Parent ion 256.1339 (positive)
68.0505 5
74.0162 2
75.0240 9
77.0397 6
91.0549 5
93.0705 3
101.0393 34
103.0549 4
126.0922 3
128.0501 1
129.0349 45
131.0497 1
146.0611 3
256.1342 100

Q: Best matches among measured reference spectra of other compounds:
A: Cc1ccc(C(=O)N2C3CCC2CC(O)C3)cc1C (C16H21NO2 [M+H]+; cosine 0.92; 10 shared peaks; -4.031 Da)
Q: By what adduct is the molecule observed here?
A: [M+H]+
Q: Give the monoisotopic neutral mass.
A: 255.1259
Q: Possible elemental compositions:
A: C9H17N7S (0.0 ppm), C16H17NO2 (+2.7 ppm), C6H15F2N7O2 (+4.3 ppm), C8H21N3O4S (+5.3 ppm); 15 CHNOPSFCl formulas within 10 ppm
Q: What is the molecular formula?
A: C16H17NO2
Q: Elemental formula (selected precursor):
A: C16H18NO2+
Q: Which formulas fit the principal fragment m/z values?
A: 129.0349 C9H5O+; 126.0922 C7H12NO+; 103.0549 C8H7+; 101.0393 C8H5+; 91.0549 C7H7+; 77.0397 C6H5+; 75.0240 C6H3+; 68.0505 C4H6N+
Q: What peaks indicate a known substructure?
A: 77.0397 = phenyl
Q: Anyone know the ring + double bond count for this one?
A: 9
Q: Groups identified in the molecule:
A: amide; alcohol; benzene ring; piperidine; pyrrolidine; alkyne
Q: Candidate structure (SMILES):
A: C#Cc1ccc(C(=O)N2C3CCC2CC(O)C3)cc1
Q: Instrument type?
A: Bruker timsTOF Pro 2
Q: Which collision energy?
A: stepped 20/40/60 eV
Q: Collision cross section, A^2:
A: 160.6
